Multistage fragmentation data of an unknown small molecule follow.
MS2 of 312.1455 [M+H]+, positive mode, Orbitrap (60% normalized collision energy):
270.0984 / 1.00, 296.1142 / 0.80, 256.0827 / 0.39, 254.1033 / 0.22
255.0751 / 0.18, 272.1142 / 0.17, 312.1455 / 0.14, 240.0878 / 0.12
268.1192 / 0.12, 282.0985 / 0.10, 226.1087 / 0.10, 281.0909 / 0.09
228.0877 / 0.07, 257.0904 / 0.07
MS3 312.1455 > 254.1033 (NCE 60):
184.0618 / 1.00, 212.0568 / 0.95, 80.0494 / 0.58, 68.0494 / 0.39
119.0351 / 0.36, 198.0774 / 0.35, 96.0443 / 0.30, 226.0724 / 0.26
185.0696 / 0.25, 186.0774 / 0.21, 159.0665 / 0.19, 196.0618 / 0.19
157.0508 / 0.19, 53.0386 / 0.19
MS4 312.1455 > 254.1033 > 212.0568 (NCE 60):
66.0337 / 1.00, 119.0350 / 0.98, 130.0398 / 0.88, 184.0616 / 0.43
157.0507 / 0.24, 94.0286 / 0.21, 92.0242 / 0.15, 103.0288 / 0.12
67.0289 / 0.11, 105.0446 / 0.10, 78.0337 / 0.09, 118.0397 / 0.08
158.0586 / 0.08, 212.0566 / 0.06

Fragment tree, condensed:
C16H18N5O2+ -(C3H6O)-> C13H12N5O+ -(C3H6)-> C10H6N5O+
1. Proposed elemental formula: C16H17N5O2
2. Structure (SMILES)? COc1cc(Nc2ncnc3c2ncn3C2CC2)cc(OC)c1
